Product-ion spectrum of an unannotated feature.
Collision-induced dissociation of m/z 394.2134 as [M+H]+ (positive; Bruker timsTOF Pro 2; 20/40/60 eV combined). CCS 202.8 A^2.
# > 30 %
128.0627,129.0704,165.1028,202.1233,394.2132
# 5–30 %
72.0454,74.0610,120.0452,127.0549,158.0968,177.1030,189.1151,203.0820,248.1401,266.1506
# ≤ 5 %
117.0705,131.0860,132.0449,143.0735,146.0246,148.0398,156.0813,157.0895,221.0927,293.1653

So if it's [M+H]+, the molecule itself is 394.2134 - 1.0073 = 393.2061 Da.
Of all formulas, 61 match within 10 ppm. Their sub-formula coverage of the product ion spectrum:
C20H28FN3O4 -0.7 ppm, 96%
C23H27N3O3 +2.2 ppm, 97%
C18H28ClN7O +4.4 ppm, 96%
C17H28N7O2P +4.9 ppm, 97%
Equal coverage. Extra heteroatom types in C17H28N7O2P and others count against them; C23H27N3O3 stands (+2.2 ppm, RDBE 12).
Interpretation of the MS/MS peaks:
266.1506 C13H20N3O3+, loss of C10H8
248.1401 C13H18N3O2+, loss of C10H10O
203.0820 C11H11N2O2+, loss of C12H17NO
202.1233 C13H16NO+, loss of C10H12N2O2
165.1028 C9H13N2O+, loss of C14H15NO2
158.0968 C11H12N+, loss of C12H16N2O3
129.0704 C10H9+, loss of C13H19N3O3
128.0627 C10H8+, loss of C13H20N3O3
120.0452 C7H6NO+, loss of C16H22N2O2
Fragmentation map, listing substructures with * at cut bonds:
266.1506 *OCCN(*)CC(=O)Nc1cccc(C(=O)N(C)C)c1
203.0820 *CC(=O)Nc1cccc(C(=O)N(C)C)c1
202.1233 *CN1CCOC2(CCc3ccccc32)C1
165.1028 *Nc1cccc(C(=O)N(C)C)c1
Pretty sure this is 3-(2-{2,3-dihydrospiro[indene-1,2'-morpholin]-4'-yl}acetamido)-N,N-dimethylbenzamide, C23H27N3O3, SMILES O1CCN(CC(=O)Nc2cccc(C(=O)N(C)C)c2)CC12CCc1ccccc12.
